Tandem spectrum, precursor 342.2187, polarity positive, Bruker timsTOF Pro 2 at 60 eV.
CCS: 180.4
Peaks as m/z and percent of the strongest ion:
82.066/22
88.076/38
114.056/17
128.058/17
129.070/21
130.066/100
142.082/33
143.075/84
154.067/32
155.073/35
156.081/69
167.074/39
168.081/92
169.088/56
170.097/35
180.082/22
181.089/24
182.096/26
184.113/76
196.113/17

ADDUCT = [M+H]+
FORMULA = C20H27N3O2
SMILES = O=C(CCN1CCCCC1c1cc2ccccc2[nH]1)N1CCOCC1
